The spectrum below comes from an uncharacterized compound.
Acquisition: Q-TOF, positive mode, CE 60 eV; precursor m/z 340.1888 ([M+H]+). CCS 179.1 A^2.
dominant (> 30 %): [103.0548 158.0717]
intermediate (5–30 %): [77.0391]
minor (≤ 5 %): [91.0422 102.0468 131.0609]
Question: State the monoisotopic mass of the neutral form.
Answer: 339.1808
Question: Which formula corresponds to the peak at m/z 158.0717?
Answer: C9H8N3+
Question: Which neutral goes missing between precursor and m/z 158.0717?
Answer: C8H14N4O
Question: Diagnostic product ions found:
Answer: 77.0391 = phenyl
Question: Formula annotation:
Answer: C17H21N7O
Question: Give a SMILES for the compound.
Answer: COC1CC(c2nncn2C)N(Cc2cnn(-c3ccccc3)n2)C1
